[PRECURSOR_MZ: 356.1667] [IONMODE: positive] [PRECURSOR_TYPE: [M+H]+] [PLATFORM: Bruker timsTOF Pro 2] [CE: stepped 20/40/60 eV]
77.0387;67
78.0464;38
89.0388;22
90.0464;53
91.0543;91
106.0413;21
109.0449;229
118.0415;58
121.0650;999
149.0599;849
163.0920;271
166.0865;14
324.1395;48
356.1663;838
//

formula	C21H22FNO3
smiles	COC(=O)c1ccc(CNC(=O)C2(c3cccc(F)c3)CCCC2)cc1
